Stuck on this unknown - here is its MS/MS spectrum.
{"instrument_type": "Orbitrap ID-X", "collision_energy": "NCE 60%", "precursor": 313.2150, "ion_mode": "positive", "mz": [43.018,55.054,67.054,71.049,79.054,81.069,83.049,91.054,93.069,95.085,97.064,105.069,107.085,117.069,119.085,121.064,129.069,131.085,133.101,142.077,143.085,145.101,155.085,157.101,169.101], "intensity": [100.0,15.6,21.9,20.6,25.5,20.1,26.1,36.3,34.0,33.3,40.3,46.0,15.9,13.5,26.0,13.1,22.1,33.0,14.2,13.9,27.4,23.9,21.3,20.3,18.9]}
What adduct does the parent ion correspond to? [M+H]+. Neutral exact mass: 312.2089. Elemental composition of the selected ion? C21H29O2+. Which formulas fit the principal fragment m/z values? 105.069 C8H9+, 97.064 C6H9O+, 93.069 C7H9+, 91.054 C7H7+, 43.018 C2H3O+. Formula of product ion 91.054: C7H7+. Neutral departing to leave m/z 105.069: C13H20O2. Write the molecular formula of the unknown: C21H28O2. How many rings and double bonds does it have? 8. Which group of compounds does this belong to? Lipids and lipid-like molecules > Steroids and steroid derivatives > Pregnane steroids. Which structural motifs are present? ketone; steroid-type tetracycle. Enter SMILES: CC12CCC(=O)C=C1C=CC1C2CCC2(C)C(C(C)=O)CCC12. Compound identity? Pregna-4,6-diene-3,20-dione.
